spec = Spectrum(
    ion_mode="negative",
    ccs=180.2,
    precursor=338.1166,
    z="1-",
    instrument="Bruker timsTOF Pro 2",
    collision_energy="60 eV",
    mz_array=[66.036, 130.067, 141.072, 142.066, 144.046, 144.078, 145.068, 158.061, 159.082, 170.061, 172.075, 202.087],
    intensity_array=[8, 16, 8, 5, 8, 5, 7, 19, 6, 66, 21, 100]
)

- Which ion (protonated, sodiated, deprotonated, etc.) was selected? [M-H]-
- Candidate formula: C17H22ClNO4
- Can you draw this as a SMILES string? CCCC(NC(=O)C1(c2ccccc2Cl)CCOCC1)C(=O)O
